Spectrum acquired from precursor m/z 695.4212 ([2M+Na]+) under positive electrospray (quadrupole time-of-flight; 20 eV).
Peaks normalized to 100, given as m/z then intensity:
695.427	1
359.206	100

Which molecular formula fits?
C17H28N4O3
Major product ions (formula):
359.206 C17H28N4NaO3+
